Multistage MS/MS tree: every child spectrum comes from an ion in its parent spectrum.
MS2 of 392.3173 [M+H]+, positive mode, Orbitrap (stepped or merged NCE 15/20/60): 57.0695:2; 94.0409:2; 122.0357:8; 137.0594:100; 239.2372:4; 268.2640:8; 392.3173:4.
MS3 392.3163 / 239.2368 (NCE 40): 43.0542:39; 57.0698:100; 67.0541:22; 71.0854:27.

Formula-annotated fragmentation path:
C24H42NO3+, minus C8H11NO2 gives C16H31O+
1. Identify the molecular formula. C24H41NO3
2. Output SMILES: CCCCCCCCCCCCCCCC(=O)NCc1ccc(O)c(OC)c1
3. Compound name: Palvanil
